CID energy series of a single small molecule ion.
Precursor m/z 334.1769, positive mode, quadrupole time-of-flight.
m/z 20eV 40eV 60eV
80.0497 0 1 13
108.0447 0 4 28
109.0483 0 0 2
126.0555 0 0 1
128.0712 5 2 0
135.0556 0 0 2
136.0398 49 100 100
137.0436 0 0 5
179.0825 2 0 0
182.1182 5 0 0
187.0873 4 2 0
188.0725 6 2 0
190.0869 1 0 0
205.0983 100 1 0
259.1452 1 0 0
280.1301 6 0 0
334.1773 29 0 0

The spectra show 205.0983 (C11H13N2O2+) as the strongest signal at low energy, with 136.0398 (C7H6NO2+) taking its place at high energy.
adduct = [M+H]+
fragments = 205.0983 C11H13N2O2+, 136.0398 C7H6NO2+, 108.0447 C6H6NO+, 80.0497 C5H6N+
formula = C17H23N3O4
smiles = Cc1ccc(C(=O)NC2CC(N(CC(=O)O)CC3CC3)C2)c(=O)[nH]1
name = 2-[(cyclopropylmethyl)[3-(6-methyl-2-oxo-1,2-dihydropyridine-3-amido)cyclobutyl]amino]acetic acid
